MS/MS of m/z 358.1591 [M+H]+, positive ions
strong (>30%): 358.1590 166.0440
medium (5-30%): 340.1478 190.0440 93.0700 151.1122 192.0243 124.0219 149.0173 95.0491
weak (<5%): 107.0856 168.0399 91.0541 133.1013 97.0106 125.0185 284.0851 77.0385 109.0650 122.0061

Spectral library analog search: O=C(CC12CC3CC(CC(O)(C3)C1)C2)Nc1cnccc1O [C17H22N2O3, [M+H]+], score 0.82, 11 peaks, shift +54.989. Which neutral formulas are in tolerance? C19H23N3O2S (+2.0 ppm), C10H23N5O9 (+6.3 ppm), C10H22F2N7O3P (+8.0 ppm), C14H21F2N7S (-8.1 ppm); 67 CHNOPSFCl formulas within 10 ppm. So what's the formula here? C19H23N3O2S. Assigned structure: O=C(CC12CC3CC(CC(O)(C3)C1)C2)Nc1cc(-c2cccs2)n[nH]1. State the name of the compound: 2-(3-hydroxyadamantan-1-yl)-N-[3-(thiophen-2-yl)-1H-pyrazol-5-yl]acetamide. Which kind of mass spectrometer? Bruker timsTOF Pro 2. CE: 20/40/60 eV combined. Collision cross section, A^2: 194.0.
